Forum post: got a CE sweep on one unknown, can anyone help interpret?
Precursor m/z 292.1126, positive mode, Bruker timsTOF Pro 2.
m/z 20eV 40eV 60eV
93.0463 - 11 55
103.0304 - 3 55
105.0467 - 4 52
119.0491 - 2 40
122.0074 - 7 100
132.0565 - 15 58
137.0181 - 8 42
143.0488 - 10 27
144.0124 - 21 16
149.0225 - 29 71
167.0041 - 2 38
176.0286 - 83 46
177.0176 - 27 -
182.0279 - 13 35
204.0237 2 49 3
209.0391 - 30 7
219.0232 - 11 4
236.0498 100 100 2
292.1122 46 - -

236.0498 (C10H10N3O2S+) dominates at low energy and 122.0074 (C6H4NS+) at high energy.
Adduct	[M+H]+
Fragments	236.0498 C10H10N3O2S+, 219.0232 C10H7N2O2S+, 204.0237 C9H6N3OS+, 176.0286 C8H6N3S+, 167.0041 C7H5NO2S+, 144.0124 C5H6NO2S+, 122.0074 C6H4NS+, 93.0463 C5H5N2+
Formula	C14H17N3O2S
Smiles	COC(=O)c1cnc(C=Cc2cnn(C(C)(C)C)c2)s1
